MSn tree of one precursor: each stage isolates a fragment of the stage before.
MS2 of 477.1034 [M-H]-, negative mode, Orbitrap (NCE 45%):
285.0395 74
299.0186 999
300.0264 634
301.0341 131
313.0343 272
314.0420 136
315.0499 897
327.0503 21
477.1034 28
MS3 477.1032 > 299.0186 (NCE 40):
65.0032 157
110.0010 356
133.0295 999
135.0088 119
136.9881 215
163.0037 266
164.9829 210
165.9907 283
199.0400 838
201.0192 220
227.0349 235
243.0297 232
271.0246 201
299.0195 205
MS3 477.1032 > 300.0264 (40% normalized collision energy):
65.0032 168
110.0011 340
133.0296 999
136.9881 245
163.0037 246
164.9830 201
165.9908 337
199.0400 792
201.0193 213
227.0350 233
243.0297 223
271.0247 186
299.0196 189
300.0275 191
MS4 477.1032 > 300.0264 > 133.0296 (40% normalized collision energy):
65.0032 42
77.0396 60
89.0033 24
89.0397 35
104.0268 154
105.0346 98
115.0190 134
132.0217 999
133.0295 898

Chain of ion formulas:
C22H21O12- -(C7H14O5)-> C15H7O7-
C22H21O12- -(C7H13O5)-> C15H8O7-
Which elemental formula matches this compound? C22H22O12
Compound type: Flavonoids
Biosynthetic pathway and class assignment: Shikimates and Phenylpropanoids > Flavonoids > Flavones
Suggested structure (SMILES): COc1c(OC2OC(CO)C(O)C(O)C2O)cc2oc(-c3ccc(O)c(O)c3)cc(=O)c2c1O
Known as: Nepitrin
Reported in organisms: Salvia rosmarinus, Pentanema britannicum, Salvia officinalis and 5 more
